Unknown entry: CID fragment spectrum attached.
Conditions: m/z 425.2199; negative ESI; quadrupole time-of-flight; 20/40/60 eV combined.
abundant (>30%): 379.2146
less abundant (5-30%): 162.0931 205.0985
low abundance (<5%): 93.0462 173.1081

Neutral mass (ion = [M+HCOO]-): 425.2199 - 44.9982 = 380.2217 Da.
Tolerance 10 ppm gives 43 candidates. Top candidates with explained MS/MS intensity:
C15H28N10S -0.6 ppm, 100%
C22H28N4O2 +1.2 ppm, 100%
C17H29ClN8 +3.5 ppm, 100%
C18H24N10 +8.3 ppm, 100%
Tied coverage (C22H28N4O2 / C18H24N10). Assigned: C22H28N4O2 | +1.2 ppm | RDBE 11
Given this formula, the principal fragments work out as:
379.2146 C22H27N4O2-, loss of formic acid from the adduct (CH2O2)
205.0985 C11H13N2O2-, loss of C12H16N2O2
162.0931 C10H12NO-, loss of C13H17N3O3
Assigned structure CC(C)NC(=O)c1ccc(C(=O)NCC2CCN(c3ccncc3)CC2)cc1; molecular formula C22H28N4O2.
